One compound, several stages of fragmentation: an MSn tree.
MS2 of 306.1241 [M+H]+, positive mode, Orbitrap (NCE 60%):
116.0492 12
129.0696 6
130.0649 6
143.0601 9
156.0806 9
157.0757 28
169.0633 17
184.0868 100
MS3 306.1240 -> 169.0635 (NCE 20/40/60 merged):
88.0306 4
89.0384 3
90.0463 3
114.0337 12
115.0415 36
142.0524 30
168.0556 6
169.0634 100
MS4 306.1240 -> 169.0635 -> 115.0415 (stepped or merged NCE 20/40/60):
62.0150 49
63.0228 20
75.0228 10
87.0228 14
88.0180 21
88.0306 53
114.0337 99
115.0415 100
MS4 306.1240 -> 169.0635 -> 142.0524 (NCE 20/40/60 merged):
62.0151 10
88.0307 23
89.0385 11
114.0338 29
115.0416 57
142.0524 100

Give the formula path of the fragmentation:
C18H16N3O2+ -(C8H9O2)-> C10H7N3+ -(C2H2N2)-> C8H5N+
C18H16N3O2+ -(C8H9O2)-> C10H7N3+ -(CHN)-> C9H6N2+
- Which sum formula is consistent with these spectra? C18H15N3O2
- Which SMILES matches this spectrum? c12cc(C3Nc4ccccc4-c4cc(C)nn43)ccc1OCO2
